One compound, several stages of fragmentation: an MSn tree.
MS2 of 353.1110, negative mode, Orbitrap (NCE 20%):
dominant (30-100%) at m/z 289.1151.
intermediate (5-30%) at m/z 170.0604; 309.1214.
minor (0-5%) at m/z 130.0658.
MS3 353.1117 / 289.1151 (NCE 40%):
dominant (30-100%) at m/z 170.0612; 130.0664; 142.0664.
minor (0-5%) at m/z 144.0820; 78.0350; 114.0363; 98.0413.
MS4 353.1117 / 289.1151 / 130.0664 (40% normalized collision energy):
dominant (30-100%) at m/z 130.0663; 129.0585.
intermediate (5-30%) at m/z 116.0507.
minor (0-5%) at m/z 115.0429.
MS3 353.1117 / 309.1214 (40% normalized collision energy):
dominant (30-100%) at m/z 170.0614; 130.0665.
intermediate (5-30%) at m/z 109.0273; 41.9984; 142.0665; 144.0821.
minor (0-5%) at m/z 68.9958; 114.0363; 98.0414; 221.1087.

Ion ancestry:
C17H16F3N2O3-, minus CHFO2 gives C16H15F2N2O-, minus C7H7F2NO gives C9H8N-
C17H16F3N2O3-, minus CO2 gives C16H16F3N2O-
Which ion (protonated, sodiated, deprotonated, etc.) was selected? [M-H]-. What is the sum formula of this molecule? C17H17F3N2O3. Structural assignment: c1cccc2c1cc(C)n2CC(=O)N1CCC(C(=O)O)(C(F)(F)F)C1.
